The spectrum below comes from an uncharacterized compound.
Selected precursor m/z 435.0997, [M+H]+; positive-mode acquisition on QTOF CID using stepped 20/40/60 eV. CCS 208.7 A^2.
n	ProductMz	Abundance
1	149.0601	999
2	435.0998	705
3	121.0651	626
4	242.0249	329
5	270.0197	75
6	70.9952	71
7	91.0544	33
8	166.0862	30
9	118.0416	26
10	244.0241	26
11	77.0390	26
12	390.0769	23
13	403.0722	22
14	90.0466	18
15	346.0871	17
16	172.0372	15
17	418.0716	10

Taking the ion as [M+H]+, the neutral mass is 435.0997 - 1.0073 = 434.0924 Da.
10 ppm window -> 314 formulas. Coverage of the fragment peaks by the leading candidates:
C20H16F2N2O7 -0.3 ppm, 100%
C11H18F3N6O7P -0.6 ppm, 100%
C21H17F3N2O3S +2.8 ppm, 100%
The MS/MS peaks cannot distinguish C21H17F3N2O3S from C20H16F2N2O7. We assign C21H17F3N2O3S (+2.8 ppm error, RDBE 13).
Peak-by-peak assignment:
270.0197 C12H7F3NOS+, loss of C9H11NO2
149.0601 C9H9O2+, loss of C12H9F3N2OS
121.0651 C8H9O+, loss of C13H9F3N2O2S
91.0544 C7H7+, loss of C14H11F3N2O3S; benzyl/tropylium
Observed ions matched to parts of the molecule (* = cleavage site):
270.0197 *C(=O)Cc1csc(-c2ccc(C(F)(F)F)cc2)n1
149.0601 *Cc1ccc(C(=O)OC)cc1
121.0651 *Cc1ccc(C(*)=O)cc1
91.0544 *Cc1ccc(*)cc1
Final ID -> COC(=O)c1ccc(CNC(=O)Cc2csc(-c3ccc(C(F)(F)F)cc3)n2)cc1 | C21H17F3N2O3S
